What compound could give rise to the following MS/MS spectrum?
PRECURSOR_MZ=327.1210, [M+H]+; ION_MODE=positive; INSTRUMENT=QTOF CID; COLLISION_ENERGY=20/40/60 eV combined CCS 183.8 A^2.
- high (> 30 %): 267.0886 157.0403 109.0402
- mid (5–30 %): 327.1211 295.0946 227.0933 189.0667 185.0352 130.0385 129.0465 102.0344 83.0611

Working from [M+H]+: M = 327.1210 - 1.0073 = 326.1137 Da.
Mass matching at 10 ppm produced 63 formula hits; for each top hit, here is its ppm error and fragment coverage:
C8H20ClN8O2P +0.6 ppm, 91%
C13H19N4O4P -2.0 ppm, 71%
C15H14N6O3 +3.0 ppm, 94%
C12H18ClF3N4O +4.9 ppm, 71%
C10H15ClN10O +5.6 ppm, 94%
Rather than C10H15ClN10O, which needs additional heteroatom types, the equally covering C15H14N6O3 is selected (+3.0 ppm, RDBE 12).
Peak-by-peak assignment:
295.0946 C14H11N6O2+, loss of methanol (CH4O)
185.0352 C10H5N2O2+, loss of C5H10N4O
157.0403 C9H5N2O+, loss of C6H10N4O2
129.0465 C8H5N2+, loss of C7H10N4O3
109.0402 C5H5N2O+, loss of C10H10N4O2
102.0344 C7H4N+, loss of C8H11N5O3
83.0611 C4H7N2+, loss of C11H8N4O3
Which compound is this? methyl 1-[3-(1-methyl-1H-pyrazole-5-amido)phenyl]-1H-1,2,3-triazole-4-carboxylate, C15H14N6O3, SMILES COC(=O)c1cn(-c2cccc(NC(=O)c3ccnn3C)c2)nn1.
